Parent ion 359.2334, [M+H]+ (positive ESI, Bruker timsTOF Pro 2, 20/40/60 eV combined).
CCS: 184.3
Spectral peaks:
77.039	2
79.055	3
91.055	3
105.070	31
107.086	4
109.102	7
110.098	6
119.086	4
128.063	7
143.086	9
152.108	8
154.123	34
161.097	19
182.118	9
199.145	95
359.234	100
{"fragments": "199.145 C10H19N2O2+, 182.118 C10H16NO2+, 161.097 C11H13O+, 154.123 C9H16NO+, 105.070 C8H9+", "formula": "C21H30N2O3", "smiles": "Cc1ccc(CCCC(=O)N2CCC(C3CCC(C(N)=O)O3)CC2)cc1"}
